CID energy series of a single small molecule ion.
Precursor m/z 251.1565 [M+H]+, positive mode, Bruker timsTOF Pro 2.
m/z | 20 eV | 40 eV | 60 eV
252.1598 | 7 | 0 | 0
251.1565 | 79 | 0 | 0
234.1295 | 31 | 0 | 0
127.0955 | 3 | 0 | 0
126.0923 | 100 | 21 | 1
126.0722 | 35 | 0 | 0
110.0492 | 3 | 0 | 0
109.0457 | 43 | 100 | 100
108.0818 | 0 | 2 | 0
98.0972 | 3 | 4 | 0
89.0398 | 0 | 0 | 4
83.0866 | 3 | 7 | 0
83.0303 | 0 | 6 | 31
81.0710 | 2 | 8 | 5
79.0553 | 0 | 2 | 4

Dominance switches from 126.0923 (C7H12NO+) to 109.0457 (C7H6F+) across the collision energy range.
Assigned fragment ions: 234.1295 C14H17FNO+; 126.0923 C7H12NO+; 126.0722 C7H9FN+; 109.0457 C7H6F+
Best-fit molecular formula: C14H19FN2O
What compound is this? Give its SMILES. NC1CCCC(C(=O)NCc2cccc(F)c2)C1
